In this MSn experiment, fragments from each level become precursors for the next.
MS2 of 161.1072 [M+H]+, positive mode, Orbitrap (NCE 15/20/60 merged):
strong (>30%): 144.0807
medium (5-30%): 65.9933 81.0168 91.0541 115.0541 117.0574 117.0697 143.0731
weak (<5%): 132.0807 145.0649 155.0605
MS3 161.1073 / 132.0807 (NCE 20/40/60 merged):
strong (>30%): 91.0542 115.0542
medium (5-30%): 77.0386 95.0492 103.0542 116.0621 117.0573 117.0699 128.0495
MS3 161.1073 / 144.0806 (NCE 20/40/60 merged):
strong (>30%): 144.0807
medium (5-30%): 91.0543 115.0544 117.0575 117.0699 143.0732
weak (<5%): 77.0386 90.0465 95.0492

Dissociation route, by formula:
C10H13N2+, minus CH3N gives C9H10N+
C10H13N2+, minus H3N gives C10H10N+
Top-ranked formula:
C10H12N2
Give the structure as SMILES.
NCCc1c[nH]c2ccccc12
Assigned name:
tryptamine
